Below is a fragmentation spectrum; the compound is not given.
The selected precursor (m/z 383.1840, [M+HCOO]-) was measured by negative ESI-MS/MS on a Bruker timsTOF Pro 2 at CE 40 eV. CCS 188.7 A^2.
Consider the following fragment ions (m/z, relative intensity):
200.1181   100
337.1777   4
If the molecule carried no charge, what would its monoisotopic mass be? 338.1855
Determine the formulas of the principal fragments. 337.1777 C18H21N6O-, 200.1181 C12H14N3-
So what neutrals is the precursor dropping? CH2O2 (formic acid from the adduct) to 337.1777
What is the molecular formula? C18H22N6O
Notes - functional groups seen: urea, pyridine, piperidine, pyrazole
Putative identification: N-(3,5-dimethyl-1H-pyrazol-4-yl)-4-{1H-pyrrolo[2,3-b]pyridin-3-yl}piperidine-1-carboxamide
Can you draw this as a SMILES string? Cc1n[nH]c(C)c1NC(=O)N1CCC(c2c[nH]c3ncccc23)CC1
